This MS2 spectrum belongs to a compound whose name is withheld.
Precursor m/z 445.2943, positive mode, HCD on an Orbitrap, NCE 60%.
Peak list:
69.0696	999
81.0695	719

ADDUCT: [M+H-2H2O]+
FORMULA: C27H44O7
GROUPS: ketone, alcohol, steroid-type tetracycle
SMILES: CC(C)(O)CCC(O)C(C)(O)C1CCC2(O)C3=CC(=O)C4CC(O)C(O)CC4(C)C3CCC12C
NAME: 20-HYDROXYECDYSONE
